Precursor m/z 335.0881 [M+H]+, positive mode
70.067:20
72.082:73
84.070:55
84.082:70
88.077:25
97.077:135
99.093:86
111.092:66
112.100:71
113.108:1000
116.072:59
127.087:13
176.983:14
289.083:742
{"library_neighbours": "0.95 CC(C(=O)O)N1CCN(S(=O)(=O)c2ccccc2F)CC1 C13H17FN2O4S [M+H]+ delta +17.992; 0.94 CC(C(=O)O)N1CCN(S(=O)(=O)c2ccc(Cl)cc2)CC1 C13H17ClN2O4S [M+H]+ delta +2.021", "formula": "C13H16F2N2O4S", "precursor_ion": "C13H17F2N2O4S+", "fragments": "289.083 C12H15F2N2O2S+, 113.108 C6H13N2+, 97.077 C5H9N2+", "groups": "carboxylic acid; tertiary amine; sulfonamide; benzene ring; piperazine; aryl fluoride", "name": "2-[4-(2,6-difluorobenzenesulfonyl)piperazin-1-yl]propanoic acid", "smiles": "CC(C(=O)O)N1CCN(S(=O)(=O)c2c(F)cccc2F)CC1", "instrument": "Bruker timsTOF Pro 2", "collision_energy": "40 eV", "ccs": "171.1"}
